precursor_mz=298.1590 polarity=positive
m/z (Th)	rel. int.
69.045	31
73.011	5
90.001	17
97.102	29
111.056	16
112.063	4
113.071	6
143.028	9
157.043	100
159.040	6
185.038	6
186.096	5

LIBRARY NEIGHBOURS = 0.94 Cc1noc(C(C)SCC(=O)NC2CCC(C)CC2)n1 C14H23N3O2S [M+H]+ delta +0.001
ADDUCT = [M+H]+
FORMULA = C14H23N3O2S
FRAGMENTS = 157.043 C6H9N2OS+, 111.056 C5H7N2O+, 97.102 C7H13+, 90.001 C2H4NOS+, 69.045 C3H5N2+
GROUPS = amide, thioether
SMILES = Cc1noc(C(C)SCC(=O)NC2CCCCC2C)n1
INSTRUMENT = Bruker timsTOF Pro 2
COLLISION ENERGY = 40 eV
CCS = 172.1
